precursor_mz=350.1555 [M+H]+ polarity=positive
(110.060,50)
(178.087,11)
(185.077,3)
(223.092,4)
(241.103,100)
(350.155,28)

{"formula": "C22H20FNO2", "fragments": "241.103 C16H14FO+, 223.092 C16H12F+, 185.077 C13H10F+, 178.087 C10H12NO2+, 110.060 C6H8NO+", "class": "Biphenyls and derivatives", "smiles": "c1cccc(-c2ccc(CCCC(=O)Nc3ccc(O)cc3)cc2)c1F", "name": "CMPD1", "instrument": "Orbitrap ID-X", "collision_energy": "20% (normalized)"}
